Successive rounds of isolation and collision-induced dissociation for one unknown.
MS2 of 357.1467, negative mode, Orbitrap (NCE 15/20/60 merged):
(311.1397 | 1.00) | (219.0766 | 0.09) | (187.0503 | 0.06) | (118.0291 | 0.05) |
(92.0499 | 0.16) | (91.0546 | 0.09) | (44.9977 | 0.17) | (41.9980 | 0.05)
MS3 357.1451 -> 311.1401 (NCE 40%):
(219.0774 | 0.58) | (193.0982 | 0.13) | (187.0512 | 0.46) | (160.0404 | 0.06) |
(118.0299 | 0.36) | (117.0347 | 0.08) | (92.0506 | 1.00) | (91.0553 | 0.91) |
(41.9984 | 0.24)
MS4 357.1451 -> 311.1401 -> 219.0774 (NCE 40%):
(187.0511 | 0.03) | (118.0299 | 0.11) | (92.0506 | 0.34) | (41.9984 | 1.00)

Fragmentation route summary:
C19H21N2O5- -(CH2O2)-> C18H19N2O3- -(C7H8)-> C11H11N2O3-
{"adduct": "[M+HCOO]-", "formula": "C18H20N2O3", "smiles": "COCCNC(=O)c1cccc(NC(=O)Cc2ccccc2)c1"}
